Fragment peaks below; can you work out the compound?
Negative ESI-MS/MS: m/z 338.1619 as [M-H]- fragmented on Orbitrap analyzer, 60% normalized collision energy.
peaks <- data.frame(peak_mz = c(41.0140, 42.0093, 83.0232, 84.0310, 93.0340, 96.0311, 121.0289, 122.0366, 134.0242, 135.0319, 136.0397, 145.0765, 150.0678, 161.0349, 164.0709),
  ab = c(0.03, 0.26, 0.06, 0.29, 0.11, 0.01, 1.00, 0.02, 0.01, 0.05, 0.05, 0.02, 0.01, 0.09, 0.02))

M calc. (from [M-H]-): 338.1619 + 1.0073 = 339.1692 Da
Got 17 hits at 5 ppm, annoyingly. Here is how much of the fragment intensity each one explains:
C18H21N5O2 -1.0 ppm, 100%
C9H23FN9O2P -1.4 ppm, 99%
C10H23ClFN9O -1.9 ppm, 99%
C15H22FN5O3 -4.4 ppm, 100%
Tied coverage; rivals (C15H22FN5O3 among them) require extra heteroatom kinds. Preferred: C18H21N5O2, -1.0 ppm, RDBE 11.
Candidate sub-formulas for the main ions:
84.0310 CH2N5-, loss of C17H18O2
83.0232 CHN5-, loss of C17H19O2
Matched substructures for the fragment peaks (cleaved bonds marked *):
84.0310 *Nc1nn[nH]n1
83.0232 *Nc1nn[nH]n1
Identified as CCOc1cccc(CNc2nn[nH]n2)c1OCc1ccc(C)cc1 (molecular formula C18H21N5O2).
